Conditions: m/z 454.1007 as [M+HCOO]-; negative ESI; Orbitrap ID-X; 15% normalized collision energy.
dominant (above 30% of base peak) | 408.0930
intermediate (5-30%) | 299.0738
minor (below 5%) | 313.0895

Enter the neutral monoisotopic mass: 409.1020. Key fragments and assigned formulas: 408.0930 C17H16F2N5O3S-. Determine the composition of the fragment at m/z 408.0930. C17H16F2N5O3S-. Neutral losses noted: CH2O2 (formic acid from the adduct) to 408.0930. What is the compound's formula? C17H17F2N5O3S. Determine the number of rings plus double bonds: 11. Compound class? Benzene and substituted derivatives / Anilides. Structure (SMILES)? CN1C(N)=NC(C)(c2cc(NC(=O)c3ccc(F)cn3)ccc2F)CS1(=O)=O. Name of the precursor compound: Verubecestat.
